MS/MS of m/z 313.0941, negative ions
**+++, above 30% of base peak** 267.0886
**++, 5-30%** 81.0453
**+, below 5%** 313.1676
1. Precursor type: [M+HCOO]-
2. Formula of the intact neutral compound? C14H12N4O2
3. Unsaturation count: 11
4. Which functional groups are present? amide, benzene ring, pyrazole
5. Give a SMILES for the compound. Cc1[nH]ncc1C(=O)Nc1cccc(-c2cnco2)c1
6. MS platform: Orbitrap ID-X
7. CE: NCE 20%
